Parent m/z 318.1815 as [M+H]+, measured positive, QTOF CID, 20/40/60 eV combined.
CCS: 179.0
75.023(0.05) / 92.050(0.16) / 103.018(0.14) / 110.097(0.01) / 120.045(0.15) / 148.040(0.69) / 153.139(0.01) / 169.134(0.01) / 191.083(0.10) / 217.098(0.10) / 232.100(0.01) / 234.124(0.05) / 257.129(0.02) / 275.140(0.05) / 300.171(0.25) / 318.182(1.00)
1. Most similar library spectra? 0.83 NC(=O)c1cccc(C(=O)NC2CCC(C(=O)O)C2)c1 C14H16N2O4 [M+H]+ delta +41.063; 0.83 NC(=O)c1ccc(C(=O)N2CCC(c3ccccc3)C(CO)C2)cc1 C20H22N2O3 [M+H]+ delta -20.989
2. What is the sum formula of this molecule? C17H23N3O3
3. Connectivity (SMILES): c1cc(C(N)=O)cc(C(=O)N2CCN(C3CCCC3O)CC2)c1
